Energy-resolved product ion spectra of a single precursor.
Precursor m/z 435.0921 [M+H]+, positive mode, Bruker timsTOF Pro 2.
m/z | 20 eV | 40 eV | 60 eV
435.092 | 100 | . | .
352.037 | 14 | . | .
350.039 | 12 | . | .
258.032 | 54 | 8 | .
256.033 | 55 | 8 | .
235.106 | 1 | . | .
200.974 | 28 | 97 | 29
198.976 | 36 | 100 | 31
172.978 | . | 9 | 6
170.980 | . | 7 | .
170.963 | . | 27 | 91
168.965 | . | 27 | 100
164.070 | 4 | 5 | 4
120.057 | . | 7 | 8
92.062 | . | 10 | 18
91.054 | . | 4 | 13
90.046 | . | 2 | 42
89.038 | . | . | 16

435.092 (C20H24BrN2O4+) dominates at low energy and 168.965 (C7H6Br+) at high energy.
1. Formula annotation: C20H23BrN2O4
2. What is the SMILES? COc1ccc(Br)cc1CN(C)C(C)C(=O)Nc1ccc2c(c1)OCCO2
